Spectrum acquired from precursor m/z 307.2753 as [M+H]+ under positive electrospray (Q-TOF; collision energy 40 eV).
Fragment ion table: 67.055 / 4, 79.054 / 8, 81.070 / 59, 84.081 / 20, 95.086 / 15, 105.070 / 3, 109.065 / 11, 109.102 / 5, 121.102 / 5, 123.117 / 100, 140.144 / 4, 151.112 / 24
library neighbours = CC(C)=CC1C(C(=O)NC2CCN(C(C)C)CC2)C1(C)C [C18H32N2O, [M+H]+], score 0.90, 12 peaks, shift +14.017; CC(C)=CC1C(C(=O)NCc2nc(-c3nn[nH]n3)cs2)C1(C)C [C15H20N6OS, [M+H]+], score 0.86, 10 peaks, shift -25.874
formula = C19H34N2O
fragments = 151.112 C10H15O+, 123.117 C9H15+, 121.102 C9H13+, 109.065 C7H9O+, 95.086 C7H11+, 84.081 C5H10N+, 81.070 C6H9+, 79.054 C6H7+
diagnostic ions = 84.081 = tetrahydropyridinium (piperidine type)
groups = amide; secondary amine; piperidine
smiles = CC(C)=CC1C(C(=O)NC2CC(C)(C)NC(C)(C)C2)C1(C)C
